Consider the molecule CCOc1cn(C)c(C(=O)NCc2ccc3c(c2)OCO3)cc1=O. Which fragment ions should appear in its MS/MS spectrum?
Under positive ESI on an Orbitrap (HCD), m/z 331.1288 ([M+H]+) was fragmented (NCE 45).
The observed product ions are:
        mass       Height        label
======================================
    331.1283          100  C17H19N2O5+
    303.0972          427  C15H15N2O5+
    209.0918           46  C10H13N2O3+
    181.0606          193    C8H9N2O3+
    169.0607           57    C7H9N2O3+
    135.0438          999      C8H7O2+
    126.0547          153     C6H8NO2+
